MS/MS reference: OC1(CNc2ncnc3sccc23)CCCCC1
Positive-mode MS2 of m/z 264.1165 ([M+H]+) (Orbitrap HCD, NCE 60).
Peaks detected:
55.0540 <25> | 65.0383 <3> | 67.0539 <100> | 91.0538 <4> | 93.0696 <19> | 95.0852 <91> | 135.0008 <31> | 137.0166 <4> | 152.0274 <89> | 164.0275 <29>
